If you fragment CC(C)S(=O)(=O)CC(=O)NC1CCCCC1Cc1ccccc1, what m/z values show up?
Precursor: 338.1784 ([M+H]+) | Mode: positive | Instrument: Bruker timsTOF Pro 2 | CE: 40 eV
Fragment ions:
strong (>30%): 91.0546 [C7H7+]
medium (5-30%): 95.0861 [C7H11+] 105.0702 [C8H9+] 105.9962 [C2H4NO2S+]
weak (<5%): 81.0703 [C6H9+] 117.0706 [C9H9+] 124.0066 [C2H6NO3S+] 131.0861 [C10H11+]
CCS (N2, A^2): 175.9
